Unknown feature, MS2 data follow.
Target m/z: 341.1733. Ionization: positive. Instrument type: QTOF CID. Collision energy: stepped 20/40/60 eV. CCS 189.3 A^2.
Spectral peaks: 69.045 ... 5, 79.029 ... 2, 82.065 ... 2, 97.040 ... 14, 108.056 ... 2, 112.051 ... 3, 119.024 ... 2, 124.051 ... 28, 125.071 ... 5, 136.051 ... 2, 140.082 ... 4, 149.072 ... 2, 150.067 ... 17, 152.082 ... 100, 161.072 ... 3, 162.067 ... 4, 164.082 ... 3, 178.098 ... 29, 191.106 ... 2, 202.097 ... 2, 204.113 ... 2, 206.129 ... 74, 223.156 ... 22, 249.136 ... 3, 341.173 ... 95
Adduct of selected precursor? [M+H]+. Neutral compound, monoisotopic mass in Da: 340.1648. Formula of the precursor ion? C17H21N6O2+. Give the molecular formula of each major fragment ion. 223.156 C11H19N4O+, 206.129 C11H16N3O+, 178.098 C9H12N3O+, 152.082 C7H10N3O+, 150.067 C7H8N3O+, 125.071 C6H9N2O+, 124.051 C5H6N3O+, 97.040 C4H5N2O+. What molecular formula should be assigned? C17H20N6O2. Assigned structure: CCn1ccnc(N2CCC(NC(=O)c3cc(C#N)c[nH]3)CC2)c1=O. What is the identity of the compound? 4-cyano-N-[1-(4-ethyl-3-oxo-3,4-dihydropyrazin-2-yl)piperidin-4-yl]-1H-pyrrole-2-carboxamide.
